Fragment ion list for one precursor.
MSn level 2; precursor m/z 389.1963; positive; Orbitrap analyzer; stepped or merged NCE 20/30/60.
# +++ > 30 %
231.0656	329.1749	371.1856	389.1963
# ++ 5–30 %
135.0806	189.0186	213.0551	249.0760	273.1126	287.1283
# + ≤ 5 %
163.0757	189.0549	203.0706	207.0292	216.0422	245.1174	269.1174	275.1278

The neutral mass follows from [M+H]+ as 389.1963 - 1.0073 = 388.1890 Da.
5 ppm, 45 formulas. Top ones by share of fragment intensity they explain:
C22H28O6 +1.1 ppm, 100%
C10H29ClN10O2S +1.6 ppm, 90%
C20H30F2O3S +1.7 ppm, 96%
The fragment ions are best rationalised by C22H28O6 (delta +1.1 ppm, RDBE 9).
Fragment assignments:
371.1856 C22H27O5+, loss of water (H2O)
329.1749 C20H25O4+, loss of acetic acid (C2H4O2)
287.1283 C17H19O4+, loss of C5H10O2
249.0760 C13H13O5+, loss of C9H16O
231.0656 C13H11O4+, loss of C9H18O2
Bond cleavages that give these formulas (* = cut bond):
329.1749 *C(CCC)c1c2c(c(O)c3c1OC(C)C(C)C3=O)C=CC(C)(C)O2
It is Isoapetalic acid, C22H28O6; SMILES string CCCC(CC(=O)O)c1c2c(c(O)c3c1OC(C)C(C)C3=O)C=CC(C)(C)O2.
Class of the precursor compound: 1-benzopyrans
